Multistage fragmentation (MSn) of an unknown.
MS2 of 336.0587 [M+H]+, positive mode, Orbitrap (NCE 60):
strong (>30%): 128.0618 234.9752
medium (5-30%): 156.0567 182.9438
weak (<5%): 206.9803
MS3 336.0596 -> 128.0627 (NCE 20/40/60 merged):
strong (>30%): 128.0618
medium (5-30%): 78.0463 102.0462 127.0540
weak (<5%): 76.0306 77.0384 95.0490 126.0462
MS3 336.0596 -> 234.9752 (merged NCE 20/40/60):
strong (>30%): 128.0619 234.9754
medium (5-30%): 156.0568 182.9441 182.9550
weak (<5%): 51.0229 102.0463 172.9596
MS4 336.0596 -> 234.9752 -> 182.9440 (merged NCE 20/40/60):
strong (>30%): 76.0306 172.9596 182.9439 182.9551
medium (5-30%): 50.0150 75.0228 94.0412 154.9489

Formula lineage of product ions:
C16H19BrNO2+ -(C6H11BrNO2)-> C10H8+
C16H19BrNO2+ -(C5H11NO)-> C11H8BrO+ -(C4H4)-> C7H4BrO+
- Formula: C16H18BrNO2
- Annotated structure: Brc1ccc(-c2ccc(CNCC3CCCO3)o2)cc1
